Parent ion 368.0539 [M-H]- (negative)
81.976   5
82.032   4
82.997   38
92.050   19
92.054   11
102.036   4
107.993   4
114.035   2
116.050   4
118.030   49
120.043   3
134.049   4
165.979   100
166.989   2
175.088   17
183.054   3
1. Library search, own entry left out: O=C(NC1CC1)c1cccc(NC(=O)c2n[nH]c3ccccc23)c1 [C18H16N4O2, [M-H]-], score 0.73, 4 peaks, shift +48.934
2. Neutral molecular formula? C18H15N3O2S2
3. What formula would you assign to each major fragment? 165.979 C7H4NS2-; 118.030 C7H4NO-; 82.997 C4H3S-
4. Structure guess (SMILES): O=C(NC1CC1)c1cccc(NC(=O)c2csc(-c3cccs3)n2)c1
5. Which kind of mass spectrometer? Bruker timsTOF Pro 2
6. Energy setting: 60 eV
7. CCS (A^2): 197.5
